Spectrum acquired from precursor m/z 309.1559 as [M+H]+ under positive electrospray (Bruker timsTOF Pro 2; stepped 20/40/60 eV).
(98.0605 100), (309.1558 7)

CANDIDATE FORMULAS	C14H20N4O4 (+0.5 ppm), C9H20F4N4O3 (+4.8 ppm), C12H25FN4S2 (-6.0 ppm); 25 CHNOPSFCl formulas within 10 ppm
FORMULA	C14H20N4O4
SMILES	Cc1noc(C2C(C)OCCN2C(=O)C2CCC(=O)N2C)n1
